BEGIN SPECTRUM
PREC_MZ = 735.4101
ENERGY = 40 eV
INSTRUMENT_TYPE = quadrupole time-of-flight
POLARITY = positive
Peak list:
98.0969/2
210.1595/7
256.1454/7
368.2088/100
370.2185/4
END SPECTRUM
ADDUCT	[2M+H]+
NEUTRAL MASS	367.2008
FORMULA	C20H25N5O2
FRAGMENTS	368.2088 C20H26N5O2+; 256.1454 C15H18N3O+; 210.1595 C11H20N3O+
GROUPS	amide; pyridine
NAME	1-{2-[5-(propan-2-yl)-1,2,4-oxadiazol-3-yl]azepan-1-yl}-2-{1H-pyrrolo[2,3-b]pyridin-3-yl}ethan-1-one
SMILES	CC(C)c1nc(C2CCCCCN2C(=O)Cc2c[nH]c3ncccc23)no1
